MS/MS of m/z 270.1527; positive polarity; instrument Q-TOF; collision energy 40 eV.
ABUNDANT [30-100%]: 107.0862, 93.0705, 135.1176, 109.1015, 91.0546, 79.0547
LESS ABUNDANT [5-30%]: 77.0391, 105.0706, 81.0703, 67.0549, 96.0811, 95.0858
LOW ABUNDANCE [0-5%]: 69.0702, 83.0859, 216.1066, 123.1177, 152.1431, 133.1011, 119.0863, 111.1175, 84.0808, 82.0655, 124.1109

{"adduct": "[M+H]+", "neutral_mass": "269.1449", "formula": "C14H23NO2S", "smiles": "C12CC3CCC1(CS(=O)(=O)N2CC1CC1)C3(C)C"}
